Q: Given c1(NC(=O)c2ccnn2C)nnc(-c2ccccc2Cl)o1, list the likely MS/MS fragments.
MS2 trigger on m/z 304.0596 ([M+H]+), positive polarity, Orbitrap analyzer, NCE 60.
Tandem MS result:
ABUNDANT, >30%: 109.0394 [C5H5N2O+] | LESS ABUNDANT, 5-30%: 54.0336 / 69.9920 / 126.0103 / 152.0454 | LOW ABUNDANCE, <5%: 118.0524 [C7H6N2+] / 127.0500 / 153.0213 [C7H6ClN2+]
